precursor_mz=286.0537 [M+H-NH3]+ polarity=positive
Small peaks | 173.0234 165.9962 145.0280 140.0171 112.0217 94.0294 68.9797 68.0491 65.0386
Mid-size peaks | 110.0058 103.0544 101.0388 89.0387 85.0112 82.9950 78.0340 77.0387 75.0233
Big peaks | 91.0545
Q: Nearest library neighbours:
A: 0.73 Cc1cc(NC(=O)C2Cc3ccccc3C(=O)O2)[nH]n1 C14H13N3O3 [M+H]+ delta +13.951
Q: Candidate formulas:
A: C15H14N2O3S (+1.5 ppm), C15H12ClFN4 (-1.6 ppm), C14H19ClO3S (-4.5 ppm), C7H10F4N6O3 (-6.9 ppm), C17H12F2O3 (-8.2 ppm); 59 CHNOPSFCl formulas within 10 ppm
Q: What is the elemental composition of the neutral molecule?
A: C15H14N2O3S
Q: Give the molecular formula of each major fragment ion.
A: 165.9962 C7H4NO2S+; 110.0058 C5H4NS+; 103.0544 C8H7+; 101.0388 C8H5+; 91.0545 C7H7+; 89.0387 C7H5+; 77.0387 C6H5+; 75.0233 C6H3+
Q: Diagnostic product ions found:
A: 91.0545 = benzyl/tropylium; 77.0387 = phenyl
Q: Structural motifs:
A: amide, benzene ring, thiophene
Q: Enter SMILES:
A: Cc1cc(C(N)=O)c(NC(=O)C2Cc3ccccc3O2)s1
Q: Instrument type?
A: Bruker timsTOF Pro 2
Q: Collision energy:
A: 60 eV
Q: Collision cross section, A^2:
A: 162.3
